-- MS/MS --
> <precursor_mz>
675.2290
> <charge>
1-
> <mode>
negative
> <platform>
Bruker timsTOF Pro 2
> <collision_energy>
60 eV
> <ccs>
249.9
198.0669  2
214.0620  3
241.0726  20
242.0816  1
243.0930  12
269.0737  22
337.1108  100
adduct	[2M-H]-
neutral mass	338.1179
formula	C18H15FN4O2
smiles	O=C(NCc1cccc(NC(=O)c2cccc(F)c2)c1)c1cn[nH]c1
